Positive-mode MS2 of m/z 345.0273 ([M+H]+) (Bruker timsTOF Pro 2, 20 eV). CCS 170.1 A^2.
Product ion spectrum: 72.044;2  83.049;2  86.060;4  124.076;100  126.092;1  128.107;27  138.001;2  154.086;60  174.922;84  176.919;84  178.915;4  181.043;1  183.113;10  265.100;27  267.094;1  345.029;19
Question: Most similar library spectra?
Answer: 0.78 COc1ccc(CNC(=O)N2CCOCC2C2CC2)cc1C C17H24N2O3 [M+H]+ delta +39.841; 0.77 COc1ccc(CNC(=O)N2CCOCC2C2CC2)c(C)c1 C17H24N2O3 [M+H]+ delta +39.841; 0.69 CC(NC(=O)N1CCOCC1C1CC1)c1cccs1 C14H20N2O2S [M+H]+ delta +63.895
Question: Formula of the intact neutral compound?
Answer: C13H17BrN2O2S
Question: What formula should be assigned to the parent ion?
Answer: C13H18BrN2O2S+
Question: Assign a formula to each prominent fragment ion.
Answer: 265.100 C13H17N2O2S+; 174.922 C5H4BrS+; 154.086 C8H12NO2+; 128.107 C7H14NO+; 124.076 C7H10NO+
Question: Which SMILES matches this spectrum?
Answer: O=C(NCc1ccc(Br)s1)N1CCOCC1C1CC1
Question: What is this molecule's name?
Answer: N-[(5-bromothiophen-2-yl)methyl]-3-cyclopropylmorpholine-4-carboxamide
